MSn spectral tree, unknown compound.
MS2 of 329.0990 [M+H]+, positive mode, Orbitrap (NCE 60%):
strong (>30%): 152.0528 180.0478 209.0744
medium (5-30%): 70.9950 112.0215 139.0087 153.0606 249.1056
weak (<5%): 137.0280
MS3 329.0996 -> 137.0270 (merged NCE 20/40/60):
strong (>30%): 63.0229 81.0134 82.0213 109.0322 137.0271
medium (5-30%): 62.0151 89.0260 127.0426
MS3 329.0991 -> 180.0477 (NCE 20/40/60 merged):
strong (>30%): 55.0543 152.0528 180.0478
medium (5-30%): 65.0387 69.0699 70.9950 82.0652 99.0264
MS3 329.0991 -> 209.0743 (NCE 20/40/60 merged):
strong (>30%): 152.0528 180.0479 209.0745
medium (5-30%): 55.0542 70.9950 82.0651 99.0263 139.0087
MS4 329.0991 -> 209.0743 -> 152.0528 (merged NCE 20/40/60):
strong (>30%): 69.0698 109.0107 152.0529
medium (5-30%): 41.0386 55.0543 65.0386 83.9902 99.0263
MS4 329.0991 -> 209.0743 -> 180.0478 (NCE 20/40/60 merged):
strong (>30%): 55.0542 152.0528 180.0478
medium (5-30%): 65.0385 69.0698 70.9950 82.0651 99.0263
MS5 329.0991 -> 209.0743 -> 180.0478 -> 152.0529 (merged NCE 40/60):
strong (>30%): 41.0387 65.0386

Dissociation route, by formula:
C14H21N2O3S2+ -(C5H11NO2S)-> C9H10NOS+
C14H21N2O3S2+ -(C4H8O2S)-> C10H13N2OS+ -(C2H3NO)-> C8H10NS+
C14H21N2O3S2+ -(C4H8O2S)-> C10H13N2OS+ -(CH3N)-> C9H10NOS+ -(CO)-> C8H10NS+
{"formula": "C14H20N2O3S2", "smiles": "Cc1nc(CC2CC2)sc1C(=O)N1CCC(S(C)(=O)=O)C1"}
